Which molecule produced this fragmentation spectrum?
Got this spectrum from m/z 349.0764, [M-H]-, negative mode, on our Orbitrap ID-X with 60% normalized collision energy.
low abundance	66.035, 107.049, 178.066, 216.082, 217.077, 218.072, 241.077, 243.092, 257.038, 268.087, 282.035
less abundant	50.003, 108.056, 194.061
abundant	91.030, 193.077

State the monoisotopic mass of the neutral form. 350.0837
Can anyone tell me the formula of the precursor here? C18H13N4O2S-
Peak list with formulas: 108.056 C5H6N3-, 91.030 C5H3N2-
Peak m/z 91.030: C5H3N2-
Neutral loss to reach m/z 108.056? C13H7NO2S
Provide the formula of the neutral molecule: C18H14N4O2S
What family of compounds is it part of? Benzene and substituted derivatives / Biphenyls and derivatives
Translate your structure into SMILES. N#Cc1ccc(-c2ccc(S(=O)(=O)Nc3cccc(N)n3)cc2)cc1
